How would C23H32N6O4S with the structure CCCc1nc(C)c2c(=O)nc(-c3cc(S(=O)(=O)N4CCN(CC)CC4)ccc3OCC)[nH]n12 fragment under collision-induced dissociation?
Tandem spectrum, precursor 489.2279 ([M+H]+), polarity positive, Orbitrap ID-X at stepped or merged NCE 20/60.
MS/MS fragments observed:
strong (>30%): 72.080 [C4H10N+] 169.097
medium (5-30%): 58.065 [C3H8N+] 70.065 [C4H8N+] 99.091 [C5H11N2+] 113.107 [C6H13N2+] 312.159 489.229 [C23H33N6O4S+]
